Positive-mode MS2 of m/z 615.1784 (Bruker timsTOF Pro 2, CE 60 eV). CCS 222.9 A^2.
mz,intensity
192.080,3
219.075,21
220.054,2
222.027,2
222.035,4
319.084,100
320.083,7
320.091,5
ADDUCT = [2M+Na]+
FORMULA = C12H16N4O3S
SMILES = c1(NC(=O)C2CCCN2C(=O)CNC(C)=O)nccs1
